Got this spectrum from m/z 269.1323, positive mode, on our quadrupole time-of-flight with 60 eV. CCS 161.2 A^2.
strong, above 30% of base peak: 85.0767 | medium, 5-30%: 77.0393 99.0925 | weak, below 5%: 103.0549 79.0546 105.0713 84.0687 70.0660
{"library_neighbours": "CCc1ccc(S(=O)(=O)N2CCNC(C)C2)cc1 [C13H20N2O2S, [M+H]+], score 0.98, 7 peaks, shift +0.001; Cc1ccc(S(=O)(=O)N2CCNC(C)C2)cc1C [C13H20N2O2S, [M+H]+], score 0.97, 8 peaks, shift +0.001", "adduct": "[M+H]+", "formula": "C13H20N2O2S", "precursor_ion": "C13H21N2O2S+", "diagnostic_ions": "77.0393 = phenyl", "smiles": "CCc1ccccc1S(=O)(=O)N1CCNCC1C"}
